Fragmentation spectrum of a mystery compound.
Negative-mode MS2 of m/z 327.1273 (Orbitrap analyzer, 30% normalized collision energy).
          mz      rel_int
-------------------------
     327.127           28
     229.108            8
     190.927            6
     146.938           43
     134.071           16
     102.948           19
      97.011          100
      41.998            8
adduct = [M-H]-
neutral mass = 328.1358
precursor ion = C17H19N4OS-
formula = C17H20N4OS
rdbe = 10
groups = amide, pyrrolidine, thiophene, pyrimidine
name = N-(1-{5H,6H,7H-CYCLOPENTA[D]PYRIMIDIN-4-YL}PYRROLIDIN-3-YL)-5-METHYLTHIOPHENE-2-CARBOXAMIDE
smiles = c12c(ncnc1N1CCC(NC(=O)c3ccc(C)s3)C1)CCC2
